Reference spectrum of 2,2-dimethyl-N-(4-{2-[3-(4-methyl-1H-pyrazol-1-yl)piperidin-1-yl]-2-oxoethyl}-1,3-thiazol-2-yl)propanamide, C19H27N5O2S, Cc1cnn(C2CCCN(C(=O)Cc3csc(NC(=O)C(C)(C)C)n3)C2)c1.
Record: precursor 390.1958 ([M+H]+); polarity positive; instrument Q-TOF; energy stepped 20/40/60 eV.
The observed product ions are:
(84.0815,42); (98.9905,2); (113.0172,4); (141.0122,17); (166.1343,52); (197.0747,5); (207.0591,2); (225.0699,100); (308.1437,4); (390.1969,98)
Ion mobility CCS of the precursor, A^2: 195.0
